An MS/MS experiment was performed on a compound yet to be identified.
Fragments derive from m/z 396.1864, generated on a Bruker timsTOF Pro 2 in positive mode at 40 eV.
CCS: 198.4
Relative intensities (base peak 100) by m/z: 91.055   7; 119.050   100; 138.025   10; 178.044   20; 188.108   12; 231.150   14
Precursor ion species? [M+H]+
What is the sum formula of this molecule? C21H25N5OS
Structure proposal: c1cccc(C)c1C(=O)NC1CCN(Cc2nc(-c3cnn(C)c3)cs2)CC1
